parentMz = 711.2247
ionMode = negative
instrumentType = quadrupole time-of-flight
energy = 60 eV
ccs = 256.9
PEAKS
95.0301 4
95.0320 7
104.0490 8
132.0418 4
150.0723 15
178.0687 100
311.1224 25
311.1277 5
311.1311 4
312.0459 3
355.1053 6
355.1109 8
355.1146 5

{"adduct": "[2M-H]-", "neutral_mass": "356.1172", "formula": "C19H17FN2O4", "groups": "carboxylic acid, amide, lactam, benzene ring, aryl fluoride", "smiles": "O=C(O)c1ccc(CNC(=O)c2cc(N3CCCC3=O)ccc2F)cc1", "name": "4-({[2-fluoro-5-(2-oxopyrrolidin-1-yl)phenyl]formamido}methyl)benzoic acid"}
